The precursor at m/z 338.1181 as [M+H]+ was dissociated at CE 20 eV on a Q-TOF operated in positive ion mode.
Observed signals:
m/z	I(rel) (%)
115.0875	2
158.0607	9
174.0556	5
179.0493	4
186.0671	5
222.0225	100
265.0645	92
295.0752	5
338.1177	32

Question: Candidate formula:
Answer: C15H19N3O4S
Question: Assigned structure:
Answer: Cc1nc(-c2ccc(S(=O)(=O)N(C)CC(=O)N(C)C)cc2)co1
